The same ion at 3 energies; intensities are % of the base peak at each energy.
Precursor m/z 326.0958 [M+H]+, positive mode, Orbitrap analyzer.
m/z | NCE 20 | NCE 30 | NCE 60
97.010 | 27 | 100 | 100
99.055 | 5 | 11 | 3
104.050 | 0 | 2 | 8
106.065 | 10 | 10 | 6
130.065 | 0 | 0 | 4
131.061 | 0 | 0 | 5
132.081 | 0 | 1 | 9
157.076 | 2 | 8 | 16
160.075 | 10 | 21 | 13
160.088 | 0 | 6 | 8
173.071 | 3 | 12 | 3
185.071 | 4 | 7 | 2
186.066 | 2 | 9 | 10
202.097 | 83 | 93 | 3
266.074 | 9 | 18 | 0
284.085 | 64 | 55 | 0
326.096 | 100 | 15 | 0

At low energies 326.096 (C17H16N3O2S+) dominates the spectrum; 97.010 (C5H5S+) does so at high energies.
FRAGMENTS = 284.085 C15H14N3OS+, 266.074 C15H12N3S+, 202.097 C11H12N3O+, 160.075 C10H10NO+, 106.065 C7H8N+, 97.010 C5H5S+
FORMULA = C17H15N3O2S
SMILES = O=C1CC(c2noc(Cc3cccs3)n2)CN1c1ccccc1
